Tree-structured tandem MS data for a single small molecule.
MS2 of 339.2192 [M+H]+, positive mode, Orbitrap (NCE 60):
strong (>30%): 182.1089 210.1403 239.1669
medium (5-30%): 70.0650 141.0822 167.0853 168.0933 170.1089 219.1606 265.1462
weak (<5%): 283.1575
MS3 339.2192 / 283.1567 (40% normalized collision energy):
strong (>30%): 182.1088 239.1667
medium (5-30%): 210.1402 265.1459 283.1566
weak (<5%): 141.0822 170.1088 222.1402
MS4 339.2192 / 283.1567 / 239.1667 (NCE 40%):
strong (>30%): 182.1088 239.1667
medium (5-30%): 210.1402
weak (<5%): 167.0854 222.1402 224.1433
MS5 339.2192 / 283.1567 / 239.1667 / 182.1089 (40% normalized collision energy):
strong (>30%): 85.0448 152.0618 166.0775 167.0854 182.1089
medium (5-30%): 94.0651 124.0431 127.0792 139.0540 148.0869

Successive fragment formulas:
C17H28FN4O2+, minus C4H8 gives C13H20FN4O2+, minus CO2 gives C12H20FN4+, minus C3H7N gives C9H13FN3+
1. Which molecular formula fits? C17H27FN4O2
2. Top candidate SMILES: CC(C)c1ncnc(N(C)CC2CN(C(=O)OC(C)(C)C)C2)c1F
